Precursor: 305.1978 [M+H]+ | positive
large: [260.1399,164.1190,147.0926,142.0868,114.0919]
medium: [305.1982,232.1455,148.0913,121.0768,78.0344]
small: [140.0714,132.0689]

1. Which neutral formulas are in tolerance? C16H24N4O2 (+2.0 ppm), C16H32OS2 (+3.5 ppm), C11H24F4N4O (+6.2 ppm), C9H21FN10O (+7.0 ppm), C11H22F2N8 (-9.9 ppm); 12 CHNOPSFCl formulas within 10 ppm
2. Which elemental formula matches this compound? C16H24N4O2
3. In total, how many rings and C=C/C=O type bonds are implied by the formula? 7
4. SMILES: CCNC(=O)CCCC(=O)N1CCN(c2ccccn2)CC1
5. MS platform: Bruker timsTOF Pro 2
6. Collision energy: stepped 20/40/60 eV
7. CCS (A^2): 169.2
